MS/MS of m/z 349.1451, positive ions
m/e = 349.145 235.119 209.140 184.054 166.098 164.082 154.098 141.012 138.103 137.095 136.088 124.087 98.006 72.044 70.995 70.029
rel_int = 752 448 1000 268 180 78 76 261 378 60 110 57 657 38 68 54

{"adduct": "[M+H]+", "formula": "C15H20N6O2S", "precursor_ion": "C15H21N6O2S+", "fragments": "235.119 C11H15N4O2+, 209.140 C10H17N4O+, 98.006 C4H4NS+", "smiles": "CN(C)c1nccc(C2CN(C(=O)NCc3cscn3)CCO2)n1", "instrument": "Bruker timsTOF Pro 2", "collision_energy": "20/40/60 eV combined", "ccs": "171.9"}
